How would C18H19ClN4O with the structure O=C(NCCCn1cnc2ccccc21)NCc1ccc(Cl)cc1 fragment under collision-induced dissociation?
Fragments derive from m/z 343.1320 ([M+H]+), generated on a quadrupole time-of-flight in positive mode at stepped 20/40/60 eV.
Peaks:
# Peak m/z,Relative intensity,Annotation
343.1329,42,C18H20ClN4O+
225.0795,89,C11H14ClN2O+
154.0870,6,
132.0448,5,C8H6NO+
125.0158,100,C7H6Cl+
119.0607,5,C7H7N2+
89.0390,6,C7H5+
